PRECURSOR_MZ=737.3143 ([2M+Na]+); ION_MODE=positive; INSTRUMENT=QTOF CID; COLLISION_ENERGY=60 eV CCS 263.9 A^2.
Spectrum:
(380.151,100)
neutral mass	357.1610
formula	C17H27NO5S
